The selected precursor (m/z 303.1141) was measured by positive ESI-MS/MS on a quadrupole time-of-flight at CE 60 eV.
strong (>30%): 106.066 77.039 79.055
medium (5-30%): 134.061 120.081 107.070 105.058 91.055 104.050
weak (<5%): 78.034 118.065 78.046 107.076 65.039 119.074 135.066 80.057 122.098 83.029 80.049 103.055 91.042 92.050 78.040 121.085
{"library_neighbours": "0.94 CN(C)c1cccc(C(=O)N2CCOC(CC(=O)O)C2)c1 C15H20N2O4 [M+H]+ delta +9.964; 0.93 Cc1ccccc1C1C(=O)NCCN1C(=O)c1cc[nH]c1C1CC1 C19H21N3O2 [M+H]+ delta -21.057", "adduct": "[M+H]+", "candidate_formulas": "C16H15FN2O3 (+0.5 ppm), C11H18F4N2OS (-2.6 ppm), C8H22N4O4S2 (-4.7 ppm), C16H18ClF3 (+6.3 ppm), C12H21ClF2O4 (-9.3 ppm); 51 CHNOPSFCl formulas within 10 ppm", "formula": "C16H15FN2O3", "fragments": "120.081 C8H10N+, 118.065 C8H8N+, 106.066 C7H8N+, 91.055 C7H7+, 79.055 C6H7+, 78.046 C6H6+, 77.039 C6H5+", "diagnostic_ions": "77.039 = phenyl", "name": "5-[3-(dimethylamino)benzamido]-2-fluorobenzoic acid", "smiles": "c1(F)ccc(NC(=O)c2cccc(N(C)C)c2)cc1C(=O)O"}
